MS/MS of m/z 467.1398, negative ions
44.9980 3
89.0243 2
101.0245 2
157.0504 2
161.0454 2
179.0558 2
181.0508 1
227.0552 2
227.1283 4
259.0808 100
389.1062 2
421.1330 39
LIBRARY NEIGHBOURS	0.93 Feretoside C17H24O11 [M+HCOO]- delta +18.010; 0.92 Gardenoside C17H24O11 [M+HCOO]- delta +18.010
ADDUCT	[M+HCOO]-
NEUTRAL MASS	422.1424
FORMULA	C17H26O12
PRECURSOR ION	C18H27O14-
FRAGMENTS	421.1330 C17H25O12-, 259.0808 C11H15O7-, 44.9980 CHO2-
CLASS	Lipids and lipid-like molecules > Prenol lipids > Terpene glycosides
NP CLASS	Terpenoids / Monoterpenoids / Iridoids monoterpenoids
SMILES	COC(=O)C1=COC(OC2OC(CO)C(O)C(O)C2O)C2C1C(O)C(O)C2(C)O
NAME	Lamalbid
MAIN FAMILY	Lamiaceae
INSTRUMENT	Orbitrap ID-X
COLLISION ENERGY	NCE 20%
